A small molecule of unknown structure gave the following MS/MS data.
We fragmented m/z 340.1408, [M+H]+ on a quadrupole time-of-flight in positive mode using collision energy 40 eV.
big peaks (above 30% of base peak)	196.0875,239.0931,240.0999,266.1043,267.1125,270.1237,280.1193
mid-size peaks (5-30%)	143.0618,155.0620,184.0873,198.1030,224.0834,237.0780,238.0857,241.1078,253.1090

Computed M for [M+H]+: 340.1408 - 1.0073 = 339.1335
Filtering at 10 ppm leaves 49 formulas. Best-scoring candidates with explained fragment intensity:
C17H17N5O3 +1.1 ppm, 100%
C15H19F2N5S +1.8 ppm, 94%
C15H14FN9 -6.2 ppm, 100%
C17H17F4N3 -6.9 ppm, 100%
Equally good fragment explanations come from C17H17N5O3 and C15H14FN9. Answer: C17H17N5O3, with +1.1 ppm error and RDBE 12.
Annotated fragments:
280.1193 C15H14N5O+, loss of C2H4O2
266.1043 C14H12N5O+, loss of C3H6O2
253.1090 C14H13N4O+, loss of C3H5NO2
239.0931 C13H11N4O+, loss of C4H7NO2
237.0780 C13H9N4O+, loss of C4H9NO2
224.0834 C13H10N3O+, loss of C4H8N2O2
155.0620 C10H7N2+, loss of C7H11N3O3
143.0618 C9H7N2+, loss of C8H11N3O3
Matched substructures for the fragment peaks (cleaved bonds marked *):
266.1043 *N1CCc2cc(Nc3ncnc4onc(C)c34)ccc21
253.1090 *CCc1cc(Nc2ncnc3onc(C)c23)ccc1*
239.0931 *Cc1cc(Nc2ncnc3onc(C)c23)ccc1*
237.0780 *Cc1cc(Nc2ncnc3onc(C)c23)ccc1*
Output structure COCC(=O)N1CCc2cc(Nc3ncnc4onc(C)c34)ccc21, formula C17H17N5O3.
